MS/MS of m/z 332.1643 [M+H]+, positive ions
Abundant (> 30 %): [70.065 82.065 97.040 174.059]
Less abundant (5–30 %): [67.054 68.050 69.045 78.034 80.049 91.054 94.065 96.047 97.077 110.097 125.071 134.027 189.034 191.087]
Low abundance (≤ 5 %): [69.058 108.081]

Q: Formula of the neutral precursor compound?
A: C14H25N3O4S
Q: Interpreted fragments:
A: 97.040 C4H5N2O+; 82.065 C5H8N+; 70.065 C4H8N+
Q: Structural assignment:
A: C1C(N2CCCS2(=O)=O)CCN1C(=O)NC1CCCC1OC
Q: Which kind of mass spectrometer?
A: Bruker timsTOF Pro 2
Q: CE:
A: 60 eV
Q: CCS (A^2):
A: 169.9
